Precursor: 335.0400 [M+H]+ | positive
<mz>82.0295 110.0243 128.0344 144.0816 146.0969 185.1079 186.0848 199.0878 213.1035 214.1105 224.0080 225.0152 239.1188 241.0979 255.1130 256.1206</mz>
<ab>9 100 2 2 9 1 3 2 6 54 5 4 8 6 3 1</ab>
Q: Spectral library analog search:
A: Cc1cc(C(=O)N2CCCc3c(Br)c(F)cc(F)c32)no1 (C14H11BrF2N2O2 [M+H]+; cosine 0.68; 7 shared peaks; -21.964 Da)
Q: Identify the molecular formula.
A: C15H15BrN2O2
Q: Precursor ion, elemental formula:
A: C15H16BrN2O2+
Q: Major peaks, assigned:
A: 214.1105 C13H14N2O+, 110.0243 C5H4NO2+, 82.0295 C4H4NO+
Q: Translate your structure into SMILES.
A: n1c(C(=O)N2CCCc3cc(C)cc(Br)c32)coc1C
Q: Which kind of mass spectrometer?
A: Bruker timsTOF Pro 2
Q: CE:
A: 40 eV
Q: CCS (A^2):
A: 162.6
